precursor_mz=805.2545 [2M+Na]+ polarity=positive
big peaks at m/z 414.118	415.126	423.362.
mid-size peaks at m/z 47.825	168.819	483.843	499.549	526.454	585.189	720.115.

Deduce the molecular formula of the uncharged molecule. C17H21N5O4S. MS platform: Bruker timsTOF Pro 2. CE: 20/40/60 eV combined. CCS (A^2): 280.1.
